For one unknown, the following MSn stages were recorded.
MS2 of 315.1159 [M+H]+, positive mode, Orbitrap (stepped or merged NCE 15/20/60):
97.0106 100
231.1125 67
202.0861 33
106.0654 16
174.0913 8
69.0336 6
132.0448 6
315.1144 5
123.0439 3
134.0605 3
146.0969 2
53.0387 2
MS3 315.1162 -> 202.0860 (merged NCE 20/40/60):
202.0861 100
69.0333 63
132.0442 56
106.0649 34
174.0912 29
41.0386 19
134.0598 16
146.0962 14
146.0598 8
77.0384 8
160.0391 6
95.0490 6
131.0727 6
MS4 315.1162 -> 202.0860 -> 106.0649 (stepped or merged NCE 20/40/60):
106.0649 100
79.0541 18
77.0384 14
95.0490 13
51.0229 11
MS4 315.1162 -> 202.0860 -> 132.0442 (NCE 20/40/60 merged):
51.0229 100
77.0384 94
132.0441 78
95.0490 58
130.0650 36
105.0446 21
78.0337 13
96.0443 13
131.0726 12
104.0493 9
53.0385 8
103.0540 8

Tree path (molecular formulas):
C17H19N2O2S+ -(C5H7NS)-> C12H12NO2+ -(C5H4O2)-> C7H8N+
C17H19N2O2S+ -(C5H7NS)-> C12H12NO2+ -(C4H6O)-> C8H6NO+
1. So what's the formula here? C17H18N2O2S
2. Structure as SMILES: O=C(Cc1ccc(NC(=O)C2CC2)cc1)NCc1cccs1
